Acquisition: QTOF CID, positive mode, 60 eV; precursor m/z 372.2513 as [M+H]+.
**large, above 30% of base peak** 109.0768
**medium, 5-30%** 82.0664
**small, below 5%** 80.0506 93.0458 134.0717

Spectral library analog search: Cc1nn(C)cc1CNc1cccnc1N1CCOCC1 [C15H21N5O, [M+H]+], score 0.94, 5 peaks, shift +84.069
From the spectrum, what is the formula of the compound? C19H29N7O
Formula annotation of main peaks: 109.0768 C6H9N2+, 82.0664 C5H8N+
Annotation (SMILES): Cc1c(C)nc(C(=O)N(C)C)nc1N1CCC(NCc2nn(C)cc2C)C1
